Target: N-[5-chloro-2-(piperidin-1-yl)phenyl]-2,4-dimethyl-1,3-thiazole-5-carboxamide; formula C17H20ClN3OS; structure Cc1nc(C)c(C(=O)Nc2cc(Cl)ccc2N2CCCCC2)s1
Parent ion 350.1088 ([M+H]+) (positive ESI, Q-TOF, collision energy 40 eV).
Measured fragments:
big peaks [over 30%] at m/z 112.022 [C5H6NS+]; 140.017 [C6H6NOS+].
mid-size peaks [5 to 30%] at m/z 70.995.
CCS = 182.2
